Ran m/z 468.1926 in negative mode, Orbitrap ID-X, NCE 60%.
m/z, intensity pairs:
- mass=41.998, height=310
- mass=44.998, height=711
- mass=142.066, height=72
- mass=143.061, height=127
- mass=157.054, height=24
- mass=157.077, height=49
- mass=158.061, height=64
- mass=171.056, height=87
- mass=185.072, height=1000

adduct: [M+HCOO]-
formula: C27H25N3O2
groups: amide; benzene ring; pyrimidine
smiles: O=C(Cn1cnc(-c2ccccc2)cc1=O)NCCC(c1ccccc1)c1ccccc1
